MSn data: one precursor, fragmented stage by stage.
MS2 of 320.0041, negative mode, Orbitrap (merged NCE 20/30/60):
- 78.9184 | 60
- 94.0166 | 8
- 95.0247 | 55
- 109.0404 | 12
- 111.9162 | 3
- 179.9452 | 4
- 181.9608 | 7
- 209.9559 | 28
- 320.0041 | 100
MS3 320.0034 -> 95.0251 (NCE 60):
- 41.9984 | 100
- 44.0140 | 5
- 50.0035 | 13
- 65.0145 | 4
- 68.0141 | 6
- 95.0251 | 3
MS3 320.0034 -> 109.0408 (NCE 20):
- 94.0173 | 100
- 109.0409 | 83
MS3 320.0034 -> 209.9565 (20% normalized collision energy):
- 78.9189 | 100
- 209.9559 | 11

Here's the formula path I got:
C13H11BrN3O2- -(C9H8BrNO)-> C4H3N2O-
C13H11BrN3O2- -(C8H6BrNO)-> C5H5N2O-
C13H11BrN3O2- -(C5H6N2O)-> C8H5BrNO-
- In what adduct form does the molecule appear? [M-H]-
- Deduce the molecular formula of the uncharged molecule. C13H12BrN3O2
- What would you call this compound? N-[(3-BROMOPHENYL)METHYL]-2-METHOXYPYRIMIDINE-5-CARBOXAMIDE
- SMILES: n1cc(C(=O)NCc2cccc(Br)c2)cnc1OC
